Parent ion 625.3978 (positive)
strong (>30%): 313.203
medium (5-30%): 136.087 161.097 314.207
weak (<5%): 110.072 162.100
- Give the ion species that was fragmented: [2M+H]+
- Which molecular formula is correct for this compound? C18H24N4O
- Ion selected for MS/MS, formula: C36H49N8O2+
- Structure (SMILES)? CC(NC(=O)c1ccc(C(C)(C)C)cc1)c1nnc2n1CCC2
- Which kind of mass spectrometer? Bruker timsTOF Pro 2
- Collision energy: stepped 20/40/60 eV
- Collision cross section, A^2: 250.9
